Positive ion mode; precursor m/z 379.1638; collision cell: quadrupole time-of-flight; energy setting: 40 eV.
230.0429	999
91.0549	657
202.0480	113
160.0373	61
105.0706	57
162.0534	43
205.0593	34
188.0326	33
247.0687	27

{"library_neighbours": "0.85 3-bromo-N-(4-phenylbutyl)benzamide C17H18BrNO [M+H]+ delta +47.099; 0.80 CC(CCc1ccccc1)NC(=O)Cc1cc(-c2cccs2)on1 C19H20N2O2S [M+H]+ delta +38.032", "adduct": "[M+H]+", "formula": "C20H21F3N2O2", "fragments": "230.0429 C10H7F3NO2+, 205.0593 C8H8F3N2O+, 202.0480 C9H7F3NO+, 188.0326 C8H5F3NO+, 162.0534 C7H7F3N+, 160.0373 C7H5F3N+", "smiles": "CC(=O)Nc1cc(C(=O)NCC(C)(C)c2ccccc2)cc(C(F)(F)F)c1"}
